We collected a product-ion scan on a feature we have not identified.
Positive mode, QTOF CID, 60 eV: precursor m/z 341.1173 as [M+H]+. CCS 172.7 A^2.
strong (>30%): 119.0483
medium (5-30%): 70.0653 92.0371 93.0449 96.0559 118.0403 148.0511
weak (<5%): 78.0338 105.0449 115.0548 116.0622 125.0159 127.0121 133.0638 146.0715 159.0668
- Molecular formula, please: C18H17ClN4O
- SMILES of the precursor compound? O=C(c1ccc2nncn2c1)N1CCCC1Cc1ccccc1Cl
